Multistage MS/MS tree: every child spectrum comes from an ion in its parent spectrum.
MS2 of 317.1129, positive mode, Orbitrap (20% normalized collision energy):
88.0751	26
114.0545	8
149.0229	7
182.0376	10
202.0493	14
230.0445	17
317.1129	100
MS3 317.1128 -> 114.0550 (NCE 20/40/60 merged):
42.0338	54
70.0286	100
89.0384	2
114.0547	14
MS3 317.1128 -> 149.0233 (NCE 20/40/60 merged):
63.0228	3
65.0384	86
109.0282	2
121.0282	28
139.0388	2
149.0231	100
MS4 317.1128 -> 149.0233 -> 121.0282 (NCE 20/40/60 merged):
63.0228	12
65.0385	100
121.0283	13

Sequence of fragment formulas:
C16H17N2O5+ -(C11H9NO3)-> C5H8NO2+
Adduct: [M+H]+
Formula: C16H16N2O5
Smiles: O=C(Cc1cc(-c2ccc3c(c2)OCO3)on1)N1CCOCC1
